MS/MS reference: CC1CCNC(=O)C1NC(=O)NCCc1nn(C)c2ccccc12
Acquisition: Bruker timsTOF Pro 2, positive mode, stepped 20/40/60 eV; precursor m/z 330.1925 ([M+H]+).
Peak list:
(84.082, 575)
(111.093, 93)
(129.103, 999)
(144.069, 48)
(159.092, 373)
(176.119, 59)
(202.098, 334)
(312.183, 70)
